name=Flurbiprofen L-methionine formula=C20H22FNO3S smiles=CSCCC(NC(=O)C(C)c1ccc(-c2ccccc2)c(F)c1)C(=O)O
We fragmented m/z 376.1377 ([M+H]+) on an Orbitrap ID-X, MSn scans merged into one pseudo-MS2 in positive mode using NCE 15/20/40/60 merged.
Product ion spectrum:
56.0495:86% (C3H6N+)
61.0106:80% (C2H5S+)
102.0549:21% (C4H8NO2+)
104.0528:86% (C4H10NS+)
133.0318:54% (C5H9O2S+)
150.0584:100% (C5H12NO2S+)
152.0620:16% (C12H8+)
178.0777:69% (C14H10+)
179.0856:78% (C14H11+)
183.0605:27% (C13H8F+)
184.0683:36% (C13H9F+)
197.0761:15% (C14H10F+)
199.0917:100% (C14H12F+)
237.1073:18%
328.1343:50% (C19H19FNO3+)
330.1323:34% (C19H21FNOS+)
